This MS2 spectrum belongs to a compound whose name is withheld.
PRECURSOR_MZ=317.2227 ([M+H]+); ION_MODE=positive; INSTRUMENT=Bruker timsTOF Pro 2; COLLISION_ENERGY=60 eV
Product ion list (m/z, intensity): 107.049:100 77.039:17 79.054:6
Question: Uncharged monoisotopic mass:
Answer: 316.2151
Question: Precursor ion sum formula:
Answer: C19H29N2O2+
Question: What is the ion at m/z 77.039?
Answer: C6H5+
Question: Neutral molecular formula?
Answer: C19H28N2O2
Question: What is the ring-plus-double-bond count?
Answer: 7
Question: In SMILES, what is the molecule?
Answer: O=C(C1CC1)N1CCC(NCc2ccc(OCC)cc2)C(C)C1
